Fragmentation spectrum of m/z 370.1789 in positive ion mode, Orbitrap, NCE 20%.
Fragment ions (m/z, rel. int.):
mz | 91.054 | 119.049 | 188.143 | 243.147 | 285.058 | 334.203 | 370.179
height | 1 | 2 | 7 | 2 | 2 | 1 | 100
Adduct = [M+H]+
Neutral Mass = 369.1720
Formula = C20H24ClN5
Rdbe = 11
Smiles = CC1CCN(Cc2ccccc2)CC1N(C)c1nc(Cl)nc2[nH]ccc12
